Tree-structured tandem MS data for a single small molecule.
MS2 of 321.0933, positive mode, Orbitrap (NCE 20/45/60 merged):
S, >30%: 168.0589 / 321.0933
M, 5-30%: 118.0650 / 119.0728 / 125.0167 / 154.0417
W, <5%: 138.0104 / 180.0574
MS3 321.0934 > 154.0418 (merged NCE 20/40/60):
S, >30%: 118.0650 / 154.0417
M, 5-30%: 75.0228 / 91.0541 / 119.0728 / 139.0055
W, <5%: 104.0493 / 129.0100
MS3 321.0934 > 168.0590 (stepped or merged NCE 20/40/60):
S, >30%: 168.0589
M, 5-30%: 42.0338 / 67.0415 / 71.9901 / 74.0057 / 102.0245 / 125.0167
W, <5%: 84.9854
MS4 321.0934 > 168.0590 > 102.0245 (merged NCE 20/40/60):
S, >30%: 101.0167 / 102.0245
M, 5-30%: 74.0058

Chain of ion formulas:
C15H18ClN4S+ -(C7H9N3S)-> C8H9ClN+
C15H18ClN4S+ -(C8H8ClN)-> C7H10N3S+
Ion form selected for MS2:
[M+H]+
What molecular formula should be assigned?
C15H17ClN4S
Structure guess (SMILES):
Clc1cccc(N2CCN(c3nnc(C4CC4)s3)CC2)c1
